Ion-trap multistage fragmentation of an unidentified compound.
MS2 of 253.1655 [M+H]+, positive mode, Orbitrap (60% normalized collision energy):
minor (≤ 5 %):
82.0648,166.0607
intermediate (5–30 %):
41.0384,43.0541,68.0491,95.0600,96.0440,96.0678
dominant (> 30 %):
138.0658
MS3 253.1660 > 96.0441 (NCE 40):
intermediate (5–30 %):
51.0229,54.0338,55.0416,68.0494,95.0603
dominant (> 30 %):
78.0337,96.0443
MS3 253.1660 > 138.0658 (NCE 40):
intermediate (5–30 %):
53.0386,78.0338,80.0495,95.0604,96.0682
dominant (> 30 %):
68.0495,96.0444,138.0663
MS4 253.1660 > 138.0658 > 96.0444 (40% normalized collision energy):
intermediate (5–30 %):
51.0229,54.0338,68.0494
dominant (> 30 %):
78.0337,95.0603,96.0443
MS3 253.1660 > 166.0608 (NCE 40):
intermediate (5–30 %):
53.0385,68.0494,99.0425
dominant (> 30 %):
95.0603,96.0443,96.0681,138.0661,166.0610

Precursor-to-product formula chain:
C12H21N4O2+ -(C7H15N3O)-> C5H6NO+
C12H21N4O2+ -(C6H13NO)-> C6H8N3O+ -(CH2N2)-> C5H6NO+
C12H21N4O2+ -(C5H13N)-> C7H8N3O2+
{"formula": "C12H20N4O2", "smiles": "CC(C)CCNC(=O)C1CCn2c(n[nH]c2=O)C1"}
